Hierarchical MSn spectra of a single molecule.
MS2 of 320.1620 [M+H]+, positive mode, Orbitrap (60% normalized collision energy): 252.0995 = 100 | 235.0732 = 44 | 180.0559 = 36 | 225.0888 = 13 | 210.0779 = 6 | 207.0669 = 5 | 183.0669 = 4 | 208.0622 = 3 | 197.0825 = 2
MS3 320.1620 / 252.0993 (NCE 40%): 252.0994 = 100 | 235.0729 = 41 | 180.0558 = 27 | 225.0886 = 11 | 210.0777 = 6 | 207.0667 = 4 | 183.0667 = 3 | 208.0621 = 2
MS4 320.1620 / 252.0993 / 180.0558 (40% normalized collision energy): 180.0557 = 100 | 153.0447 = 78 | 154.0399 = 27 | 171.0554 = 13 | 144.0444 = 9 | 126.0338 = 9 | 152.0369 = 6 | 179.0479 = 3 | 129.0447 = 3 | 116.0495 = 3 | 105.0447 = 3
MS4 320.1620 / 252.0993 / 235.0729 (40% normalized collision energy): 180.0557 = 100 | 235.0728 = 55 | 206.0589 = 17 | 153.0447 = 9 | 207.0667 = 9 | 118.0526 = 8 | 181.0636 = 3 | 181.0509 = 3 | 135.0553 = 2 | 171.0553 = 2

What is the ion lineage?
C17H18N7+, minus C5H8 gives C12H10N7+, minus H3N gives C12H7N6+
{"formula": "C17H17N7", "smiles": "Nc1ncnc2c1c(-c1cnc3[nH]ccc3c1)nn2C1CCCC1"}
